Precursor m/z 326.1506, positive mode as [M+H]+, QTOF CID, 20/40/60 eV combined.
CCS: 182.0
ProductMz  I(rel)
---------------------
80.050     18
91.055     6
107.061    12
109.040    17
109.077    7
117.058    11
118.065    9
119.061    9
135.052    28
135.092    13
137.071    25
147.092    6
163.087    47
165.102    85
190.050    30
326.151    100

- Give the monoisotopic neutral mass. 325.1426
- What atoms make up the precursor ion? C18H20N3O3+
- Assign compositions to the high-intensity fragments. 190.050 C10H8NO3+, 165.102 C9H13N2O+, 163.087 C9H11N2O+, 137.071 C7H9N2O+, 80.050 C5H6N+
- What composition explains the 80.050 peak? C5H6N+
- If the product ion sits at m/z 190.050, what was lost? C8H12N2
- Which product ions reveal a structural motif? 91.055 = benzyl/tropylium
- Predicted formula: C18H19N3O3
- Count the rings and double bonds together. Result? 11
- Functional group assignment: carboxylic acid, amide, benzene ring, pyrazole
- Tentative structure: c12cc(C(=O)O)ccc1CN(C(=O)c1cn(CC)nc1C1CC1)C2
